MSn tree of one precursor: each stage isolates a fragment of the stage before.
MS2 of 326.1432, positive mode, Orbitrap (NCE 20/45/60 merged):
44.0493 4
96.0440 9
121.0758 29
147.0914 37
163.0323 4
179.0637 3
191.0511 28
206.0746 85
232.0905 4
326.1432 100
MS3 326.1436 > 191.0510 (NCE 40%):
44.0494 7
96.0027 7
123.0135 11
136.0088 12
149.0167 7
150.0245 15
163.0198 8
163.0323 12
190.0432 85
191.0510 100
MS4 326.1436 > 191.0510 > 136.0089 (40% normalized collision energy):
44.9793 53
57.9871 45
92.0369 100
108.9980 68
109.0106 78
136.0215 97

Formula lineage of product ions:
C17H20N5S+ -(C8H11N2)-> C9H9N3S+ -(C3H5N)-> C6H4N2S+
Adduct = [M+H]+
Formula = C17H19N5S
Smiles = CCc1cc2c(N3CCN(c4ccccn4)CC3)ncnc2s1
